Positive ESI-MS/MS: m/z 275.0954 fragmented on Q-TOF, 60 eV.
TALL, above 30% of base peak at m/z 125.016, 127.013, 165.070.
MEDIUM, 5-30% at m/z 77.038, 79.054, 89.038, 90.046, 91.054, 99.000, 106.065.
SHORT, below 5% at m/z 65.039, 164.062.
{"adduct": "[M+H]+", "formula": "C15H15ClN2O", "fragments": "125.016 C7H6Cl+, 106.065 C7H8N+, 91.054 C7H7+, 90.046 C7H6+, 89.038 C7H5+, 79.054 C6H7+, 77.038 C6H5+", "diagnostic_ions": "125.016 = chlorobenzyl, 91.054 = benzyl/tropylium, 77.038 = phenyl", "smiles": "c1cc(Cl)ccc1CNC(=O)C(N)c1ccccc1"}
